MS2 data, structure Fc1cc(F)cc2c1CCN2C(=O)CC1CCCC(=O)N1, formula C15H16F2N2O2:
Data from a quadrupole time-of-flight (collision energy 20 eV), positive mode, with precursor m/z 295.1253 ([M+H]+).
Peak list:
<mz>98.0606 140.0714 156.0627 198.0733 295.1259</mz>
<relInt>100 37 22 13 88</relInt>
<ann>"C5H8NO+" "C7H10NO2+" "C8H8F2N+" "C10H10F2NO+" "C15H17F2N2O2+"</ann>
